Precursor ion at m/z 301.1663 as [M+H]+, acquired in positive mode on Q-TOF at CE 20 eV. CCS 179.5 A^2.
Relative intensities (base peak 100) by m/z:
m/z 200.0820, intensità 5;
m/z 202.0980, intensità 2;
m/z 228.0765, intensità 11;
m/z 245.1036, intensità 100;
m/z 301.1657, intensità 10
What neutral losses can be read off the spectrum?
C4H8 (butene) to 245.1036
Anyone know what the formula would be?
C16H20N4O2
Canonical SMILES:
CC(C)(C)NC(=O)Cn1cc(C(N)=O)c(-c2ccccc2)n1
Name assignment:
1-[(tert-butylcarbamoyl)methyl]-3-phenyl-1H-pyrazole-4-carboxamide
